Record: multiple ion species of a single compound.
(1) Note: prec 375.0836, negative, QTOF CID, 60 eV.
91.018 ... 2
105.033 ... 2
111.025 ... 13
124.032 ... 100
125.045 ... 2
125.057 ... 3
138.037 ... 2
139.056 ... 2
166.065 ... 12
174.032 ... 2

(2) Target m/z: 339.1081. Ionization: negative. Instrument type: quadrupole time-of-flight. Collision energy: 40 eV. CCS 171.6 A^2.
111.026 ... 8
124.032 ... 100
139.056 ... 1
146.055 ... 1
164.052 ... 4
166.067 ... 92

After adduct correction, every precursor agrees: 340.1142 from 375.0836 as [M+Cl]-, 340.1154 from 339.1081 as [M-H]-.
Question: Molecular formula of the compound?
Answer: C15H15F3N4O2
Question: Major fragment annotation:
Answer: from the [M+Cl]- precursor, 124.032 C5H3FN3-, 111.025 C6H4FO-
Question: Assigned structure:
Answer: Cn1ncc(NC(=O)N2CCOc3cccc(F)c3C2)c1C(F)F
